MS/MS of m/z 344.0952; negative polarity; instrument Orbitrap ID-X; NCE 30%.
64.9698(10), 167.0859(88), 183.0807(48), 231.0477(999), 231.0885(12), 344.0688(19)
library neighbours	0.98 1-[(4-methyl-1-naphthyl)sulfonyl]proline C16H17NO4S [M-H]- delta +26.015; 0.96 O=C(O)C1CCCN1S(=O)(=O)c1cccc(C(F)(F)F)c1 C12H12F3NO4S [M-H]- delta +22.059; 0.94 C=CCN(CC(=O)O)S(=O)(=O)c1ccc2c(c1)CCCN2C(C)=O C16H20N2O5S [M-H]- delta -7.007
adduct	[M-H]-
candidate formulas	C8H21Cl2N9S (+2.1 ppm), C18H19NO4S (-2.9 ppm), C18H16FNO5 (+3.6 ppm); 39 CHNOPSFCl formulas within 5 ppm
formula	C18H19NO4S
precursor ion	C18H18NO4S-
fragments	231.0477 C13H11O2S-; 167.0859 C13H11-
smiles	Cc1ccc(-c2ccc(S(=O)(=O)N3CCCC3C(=O)O)cc2)cc1
